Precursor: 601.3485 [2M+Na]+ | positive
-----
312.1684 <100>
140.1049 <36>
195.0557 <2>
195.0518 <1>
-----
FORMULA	C16H23N3O2
FRAGMENTS	312.1684 C16H23N3NaO2+; 140.1049 C6H15NNaO+
SMILES	O=C(NC(C)c1cccc(C#N)c1)N(CC)CC(C)(C)O
INSTRUMENT	Bruker timsTOF Pro 2
COLLISION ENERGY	40 eV
CCS	235.7
